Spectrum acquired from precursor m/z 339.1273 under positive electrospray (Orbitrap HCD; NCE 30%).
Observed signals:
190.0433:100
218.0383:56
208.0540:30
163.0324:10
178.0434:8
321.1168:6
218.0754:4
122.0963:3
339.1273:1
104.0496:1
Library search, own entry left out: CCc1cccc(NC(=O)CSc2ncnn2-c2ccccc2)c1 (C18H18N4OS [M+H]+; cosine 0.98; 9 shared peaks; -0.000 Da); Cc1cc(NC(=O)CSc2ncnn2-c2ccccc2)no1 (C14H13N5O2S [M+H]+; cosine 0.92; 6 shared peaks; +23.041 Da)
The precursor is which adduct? [M+H]+
Q: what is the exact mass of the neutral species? 338.1201
Formula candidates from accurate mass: C18H18N4OS (-0.3 ppm), C12H17F3N4O4 (-0.5 ppm), C17H20ClFN2O2 (+0.9 ppm); 35 CHNOPSFCl formulas within 5 ppm
Best-fit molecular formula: C18H18N4OS
Identified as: N-(2,4-dimethylphenyl)-2-[(1-phenyl-1H-1,2,4-triazol-3-yl)sulfanyl]acetamide
Enter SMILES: Cc1ccc(NC(=O)CSc2ncn(-c3ccccc3)n2)c(C)c1
